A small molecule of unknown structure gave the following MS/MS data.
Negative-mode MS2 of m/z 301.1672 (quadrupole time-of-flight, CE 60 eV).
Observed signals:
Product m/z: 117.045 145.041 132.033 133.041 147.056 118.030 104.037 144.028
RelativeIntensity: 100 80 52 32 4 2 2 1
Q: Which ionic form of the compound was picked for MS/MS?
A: [M-H]-
Q: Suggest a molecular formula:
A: C16H22N4O2
Q: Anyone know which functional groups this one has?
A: amide, primary amine, benzene ring, piperidine, imidazole
Q: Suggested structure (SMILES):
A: CC1CCCN(C(=O)Cn2c(=O)[nH]c3ccccc32)C1CN
Q: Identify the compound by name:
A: 1-{2-[2-(aminomethyl)-3-methylpiperidin-1-yl]-2-oxoethyl}-2,3-dihydro-1H-1,3-benzodiazol-2-one
